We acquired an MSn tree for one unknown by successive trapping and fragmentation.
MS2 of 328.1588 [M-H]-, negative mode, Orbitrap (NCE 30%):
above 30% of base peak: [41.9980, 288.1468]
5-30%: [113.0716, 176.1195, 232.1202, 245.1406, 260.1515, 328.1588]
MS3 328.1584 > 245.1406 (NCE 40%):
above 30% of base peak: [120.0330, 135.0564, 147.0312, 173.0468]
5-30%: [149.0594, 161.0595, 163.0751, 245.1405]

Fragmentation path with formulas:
C14H20F2N5O2- -(CH3F2NO)-> C13H17N4O-
Neutral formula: C14H21F2N5O2
Which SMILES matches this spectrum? C1(C)C(=O)NCCN1C(=O)Nc1cnn(CC(C)C)c1C(F)F
